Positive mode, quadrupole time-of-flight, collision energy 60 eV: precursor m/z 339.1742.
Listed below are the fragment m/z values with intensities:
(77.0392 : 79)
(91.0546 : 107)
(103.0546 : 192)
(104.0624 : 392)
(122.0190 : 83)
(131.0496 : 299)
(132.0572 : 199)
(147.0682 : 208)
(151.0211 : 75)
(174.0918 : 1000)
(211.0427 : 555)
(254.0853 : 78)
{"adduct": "[M+H]+", "formula": "C17H26N2O3S", "smiles": "CCc1ccc(C(=O)NCCN2CCCCC2)cc1S(C)(=O)=O", "name": "4-ethyl-3-methanesulfonyl-N-[2-(piperidin-1-yl)ethyl]benzamide"}
